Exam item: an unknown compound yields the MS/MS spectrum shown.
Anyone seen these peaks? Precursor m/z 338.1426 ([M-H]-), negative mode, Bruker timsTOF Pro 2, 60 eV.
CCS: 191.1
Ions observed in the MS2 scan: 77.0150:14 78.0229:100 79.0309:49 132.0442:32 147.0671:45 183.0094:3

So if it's [M-H]-, the molecule itself is 338.1426 + 1.0073 = 339.1499 Da.
Within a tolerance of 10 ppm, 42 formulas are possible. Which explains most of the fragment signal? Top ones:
C18H18FN5O +1.0 ppm, 99%
C13H18F5N5 +4.8 ppm, 100%
C13H21N7O2S +6.3 ppm, 100%
Tied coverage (C18H18FN5O / C13H18F5N5). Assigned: C18H18FN5O | +1.0 ppm | RDBE 12
MS2 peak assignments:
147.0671 C7H7N4-, loss of C11H10FNO
78.0229 C4H2N2-, loss of C14H15FN3O
Possible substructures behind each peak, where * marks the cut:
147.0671 *Nc1ccc2nc(C)nn2c1
The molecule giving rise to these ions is c1cc2nc(C)nn2cc1NC(=O)NC1CC(c2cccc(F)c2)C1 (C18H18FN5O).
